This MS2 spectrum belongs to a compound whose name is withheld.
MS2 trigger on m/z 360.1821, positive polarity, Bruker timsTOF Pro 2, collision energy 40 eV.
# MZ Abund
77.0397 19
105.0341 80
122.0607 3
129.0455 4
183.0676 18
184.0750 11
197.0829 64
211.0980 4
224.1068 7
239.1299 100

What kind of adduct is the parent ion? [M+H]+
Proposed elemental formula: C21H21N5O
Suggested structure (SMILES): CC(C)CC(NC(=O)c1ccccc1)c1nc2c3ccccc3ncn2n1
